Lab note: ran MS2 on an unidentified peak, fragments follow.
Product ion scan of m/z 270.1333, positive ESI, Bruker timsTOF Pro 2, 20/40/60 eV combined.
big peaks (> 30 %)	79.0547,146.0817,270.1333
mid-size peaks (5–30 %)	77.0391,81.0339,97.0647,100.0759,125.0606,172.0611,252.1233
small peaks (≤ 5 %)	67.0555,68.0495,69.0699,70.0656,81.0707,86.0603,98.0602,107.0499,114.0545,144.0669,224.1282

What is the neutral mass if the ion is [M+H]+? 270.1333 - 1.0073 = 269.1260 Da.
Taking C13H19NO5 from the 15 candidates at 10 ppm (-1.1 ppm error, RDBE 5).
Fragments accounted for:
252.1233 C13H18NO4+, loss of water (H2O)
172.0611 C7H10NO4+, loss of C6H10O
146.0817 C6H12NO3+, loss of C7H8O2
125.0606 C7H9O2+, loss of C6H11NO3
100.0759 C5H10NO+, loss of C8H10O4
97.0647 C6H9O+, loss of C7H11NO4
81.0339 C5H5O+, loss of C8H15NO4
79.0547 C6H7+, loss of C7H13NO5
77.0391 C6H5+, loss of C7H15NO5
Parts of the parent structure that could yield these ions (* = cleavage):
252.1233 *C(=O)C1(OC)CCN(C(=O)C2CC3CCC2O3)C1
172.0611 *C(=O)N1CCC(OC)(C(=O)O)C1
146.0817 *N1CCC(OC)(C(=O)O)C1
125.0606 *C(=O)C1CC2CCC1O2
Everything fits 3-methoxy-1-{7-oxabicyclo[2.2.1]heptane-2-carbonyl}pyrrolidine-3-carboxylic acid, C13H19NO5, SMILES C1C2CCC(O2)C1C(=O)N1CCC(OC)(C(=O)O)C1.
